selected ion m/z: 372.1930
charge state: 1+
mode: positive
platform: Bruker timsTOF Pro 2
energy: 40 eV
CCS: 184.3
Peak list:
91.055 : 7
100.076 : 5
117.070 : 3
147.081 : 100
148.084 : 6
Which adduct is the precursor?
[M+H]+
Monoisotopic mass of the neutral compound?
371.1845
Fragmentation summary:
147.081 C10H11O+, 100.076 C5H10NO+, 91.055 C7H7+
State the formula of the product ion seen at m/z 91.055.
C7H7+
Which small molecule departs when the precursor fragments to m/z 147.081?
C10H15N3O3
Diagnostic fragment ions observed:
91.055 = benzyl/tropylium
Provide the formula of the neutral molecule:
C20H25N3O4
SMILES:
CCc1noc(C2(NC(=O)C3CCc4cccc(OC)c43)CCOCC2)n1
